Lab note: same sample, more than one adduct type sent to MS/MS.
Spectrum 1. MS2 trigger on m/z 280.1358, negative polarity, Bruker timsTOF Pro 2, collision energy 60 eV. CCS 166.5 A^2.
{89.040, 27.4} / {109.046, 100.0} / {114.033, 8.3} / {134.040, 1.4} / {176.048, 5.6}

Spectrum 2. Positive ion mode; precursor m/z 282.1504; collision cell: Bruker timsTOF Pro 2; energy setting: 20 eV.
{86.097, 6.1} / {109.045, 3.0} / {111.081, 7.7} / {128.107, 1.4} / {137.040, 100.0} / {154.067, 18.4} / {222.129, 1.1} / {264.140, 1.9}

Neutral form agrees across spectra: 281.1431 from 280.1358 as [M-H]-, 281.1431 from 282.1504 as [M+H]+.
Question: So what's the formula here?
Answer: C15H20FNO3
Question: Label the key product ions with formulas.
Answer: from the [M-H]- precursor, 109.046 C7H6F-, 89.040 C7H5-
Question: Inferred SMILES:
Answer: CCC(CC)(CC(=O)O)NC(=O)c1ccc(F)cc1C
